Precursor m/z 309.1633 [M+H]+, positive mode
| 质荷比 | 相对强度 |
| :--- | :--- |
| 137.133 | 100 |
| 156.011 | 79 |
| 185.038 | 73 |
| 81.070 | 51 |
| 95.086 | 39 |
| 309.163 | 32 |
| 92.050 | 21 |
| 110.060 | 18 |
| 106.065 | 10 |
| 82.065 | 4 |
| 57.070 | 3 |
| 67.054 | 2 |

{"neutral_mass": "308.1558", "candidate_formulas": "C14H18F2N6 (-0.3 ppm), C16H24N2O2S (+0.6 ppm), C9H24N8S2 (-1.7 ppm), C13H22F6O (-4.7 ppm), C14H29O3PS (-4.8 ppm); 13 CHNOPSFCl formulas within 5 ppm", "formula": "C16H24N2O2S", "precursor_ion": "C16H25N2O2S+", "fragments": "185.038 C7H9N2O2S+; 156.011 C6H6NO2S+; 137.133 C10H17+; 95.086 C7H11+; 81.070 C6H9+", "class": "Benzenesulfonamides", "groups": "aniline nitrogen; sulfonamide; benzene ring; pyrrolidine", "smiles": "CC1(C)CC2CC(C)(CN2S(=O)(=O)c2cccc(N)c2)C1", "instrument": "Orbitrap ID-X", "collision_energy": "NCE 30%"}
